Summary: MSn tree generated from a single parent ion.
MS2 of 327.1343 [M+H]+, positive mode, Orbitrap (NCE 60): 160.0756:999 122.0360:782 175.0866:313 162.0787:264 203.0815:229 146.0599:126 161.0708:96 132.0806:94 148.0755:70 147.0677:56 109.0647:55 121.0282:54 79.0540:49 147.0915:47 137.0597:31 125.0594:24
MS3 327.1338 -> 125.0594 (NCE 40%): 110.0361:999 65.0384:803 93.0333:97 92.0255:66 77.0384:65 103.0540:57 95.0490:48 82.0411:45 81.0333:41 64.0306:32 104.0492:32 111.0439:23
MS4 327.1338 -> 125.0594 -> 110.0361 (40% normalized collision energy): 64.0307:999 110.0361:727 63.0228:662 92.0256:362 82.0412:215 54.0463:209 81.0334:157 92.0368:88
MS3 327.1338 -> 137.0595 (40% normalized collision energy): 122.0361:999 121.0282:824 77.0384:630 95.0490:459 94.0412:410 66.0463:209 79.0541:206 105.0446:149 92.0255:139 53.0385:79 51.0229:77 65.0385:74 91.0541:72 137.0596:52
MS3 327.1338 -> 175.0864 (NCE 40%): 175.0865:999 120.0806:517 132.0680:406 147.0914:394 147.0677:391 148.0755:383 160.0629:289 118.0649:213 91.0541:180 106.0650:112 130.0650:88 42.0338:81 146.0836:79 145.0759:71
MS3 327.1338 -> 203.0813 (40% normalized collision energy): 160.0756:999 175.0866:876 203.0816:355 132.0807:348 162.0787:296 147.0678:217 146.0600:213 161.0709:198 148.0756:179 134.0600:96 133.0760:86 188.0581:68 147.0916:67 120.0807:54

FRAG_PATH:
C18H19N2O4+ -(C11H10N2O2)-> C7H9O2+ -(CH3)-> C6H6O2+
C18H19N2O4+ -(C10H10N2O2)-> C8H9O2+
C18H19N2O4+ -(C8H8O3)-> C10H11N2O+
C18H19N2O4+ -(C7H8O2)-> C11H11N2O2+
formula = C18H18N2O4
smiles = COc1ccccc1OCC(=O)Nc1ccc2c(c1)CC(=O)N2C
